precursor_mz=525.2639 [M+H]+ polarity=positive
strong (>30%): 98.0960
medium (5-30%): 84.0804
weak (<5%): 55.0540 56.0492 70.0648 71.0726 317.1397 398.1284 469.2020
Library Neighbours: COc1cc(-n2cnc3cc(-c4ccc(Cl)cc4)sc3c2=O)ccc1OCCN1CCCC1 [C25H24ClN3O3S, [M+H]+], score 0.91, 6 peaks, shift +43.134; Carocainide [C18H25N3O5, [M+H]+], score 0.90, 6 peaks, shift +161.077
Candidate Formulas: C27H36N6O3S (-0.6 ppm), C35H32N4O (-1.9 ppm), C26H40N2O7S (+1.9 ppm), C24H42F6OS2 (-2.9 ppm), C23H45Cl2F3N2OS (-3.0 ppm); 143 CHNOPSFCl formulas within 5 ppm
Formula: C27H36N6O3S
Class: Benzene and substituted derivatives / Benzenesulfonamides
Groups: tertiary amine, aniline nitrogen, sulfonamide, benzene ring, pyrrolidine, pyrimidine
Name: Fedratinib
Smiles: Cc1cnc(Nc2ccc(OCCN3CCCC3)cc2)nc1Nc1cccc(S(=O)(=O)NC(C)(C)C)c1
Instrument: Orbitrap ID-X
Collision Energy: NCE 45%
